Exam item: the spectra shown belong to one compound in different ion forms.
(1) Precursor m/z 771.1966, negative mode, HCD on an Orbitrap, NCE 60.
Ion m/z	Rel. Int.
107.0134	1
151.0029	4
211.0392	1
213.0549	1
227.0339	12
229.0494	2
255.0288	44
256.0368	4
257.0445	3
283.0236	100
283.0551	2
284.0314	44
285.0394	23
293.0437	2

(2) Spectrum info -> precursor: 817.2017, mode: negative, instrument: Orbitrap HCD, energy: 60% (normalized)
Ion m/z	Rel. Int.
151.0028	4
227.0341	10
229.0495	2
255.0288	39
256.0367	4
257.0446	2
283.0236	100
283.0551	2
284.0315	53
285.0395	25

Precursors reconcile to 772.2039 from 771.1966 as [M-H]-, 772.2035 from 817.2017 as [M+HCOO]-.
1. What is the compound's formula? C33H40O21
2. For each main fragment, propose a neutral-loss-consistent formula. from the [M-H]- precursor, 285.0394 C15H9O6-; 284.0314 C15H8O6-; 283.0236 C15H7O6-; 255.0288 C14H7O5-; 151.0029 C7H3O4-
3. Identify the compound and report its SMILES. O=c1c(OC2OC(CO)C(O)C(O)C2OC2OC(CO)C(O)C(O)C2O)c(-c2ccc(O)cc2)oc2cc(OC3OC(CO)C(O)C(O)C3O)cc(O)c12
4. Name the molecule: Kaempferol 3-sophoroside-7-glucoside
